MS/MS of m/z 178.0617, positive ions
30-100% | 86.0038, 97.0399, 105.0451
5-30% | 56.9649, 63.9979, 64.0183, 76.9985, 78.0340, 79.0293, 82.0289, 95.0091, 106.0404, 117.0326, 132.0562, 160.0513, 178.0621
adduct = [M+H]+
candidate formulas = C5H8FN3O3 (-3.1 ppm), C8H7N3O2 (+3.4 ppm)
formula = C8H7N3O2
fragments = 160.0513 C8H6N3O+; 132.0562 C7H6N3+
neutral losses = H2O (water) to 160.0513; CH2O2 (formic acid (or H2O + CO)) to 132.0562
smiles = Cc1nn2cccnc2c1C(=O)O
name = 2-methylpyrazolo[1,5-a]pyrimidine-3-carboxylic acid
instrument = Orbitrap ID-X
collision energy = NCE 60%
